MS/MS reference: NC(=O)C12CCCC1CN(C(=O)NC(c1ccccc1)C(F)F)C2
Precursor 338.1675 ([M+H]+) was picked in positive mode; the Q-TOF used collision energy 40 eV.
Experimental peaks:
30-100% at m/z 110.097, 153.103.
5-30% at m/z 81.070, 93.070, 141.052.
0-5% at m/z 77.039, 91.055, 136.077, 138.093, 293.146.
CCS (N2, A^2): 175.8
